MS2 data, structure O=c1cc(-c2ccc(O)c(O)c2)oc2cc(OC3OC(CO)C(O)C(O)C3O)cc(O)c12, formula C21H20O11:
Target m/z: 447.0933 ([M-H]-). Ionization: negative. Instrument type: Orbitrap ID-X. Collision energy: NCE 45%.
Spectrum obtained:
+++ 30-100%: 284.0315 [C15H8O6-] 285.0393 [C15H9O6-].
